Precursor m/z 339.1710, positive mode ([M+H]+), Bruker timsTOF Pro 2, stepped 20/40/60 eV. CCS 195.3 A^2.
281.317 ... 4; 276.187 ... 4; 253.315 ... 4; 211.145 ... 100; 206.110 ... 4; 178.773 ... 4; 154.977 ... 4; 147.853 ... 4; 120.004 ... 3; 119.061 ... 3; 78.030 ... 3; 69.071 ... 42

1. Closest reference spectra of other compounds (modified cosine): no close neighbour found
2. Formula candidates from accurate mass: C20H22N2O3 (+2.0 ppm), C10H20F2N8O3 (+3.2 ppm), C17H26ClF3O (+3.8 ppm), C15H20F2N6O (-8.7 ppm), C13H27N2O6P (+9.0 ppm); 46 CHNOPSFCl formulas within 10 ppm
3. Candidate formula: C20H22N2O3
4. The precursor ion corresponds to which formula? C20H23N2O3+
5. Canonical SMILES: Cc1ccc(C(NC(=O)COc2cccc(C(N)=O)c2)C2CC2)cc1
